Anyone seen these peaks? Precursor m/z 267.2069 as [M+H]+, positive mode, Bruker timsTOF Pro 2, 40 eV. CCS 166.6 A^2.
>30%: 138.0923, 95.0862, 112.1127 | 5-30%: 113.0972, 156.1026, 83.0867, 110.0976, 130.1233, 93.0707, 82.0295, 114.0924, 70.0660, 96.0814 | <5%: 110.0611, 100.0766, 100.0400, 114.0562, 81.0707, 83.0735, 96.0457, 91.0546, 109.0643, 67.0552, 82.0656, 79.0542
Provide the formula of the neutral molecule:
C15H26N2O2
Annotation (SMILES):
CC1(C)CN(C(=O)NCC2=CCCCC2)CCC1O
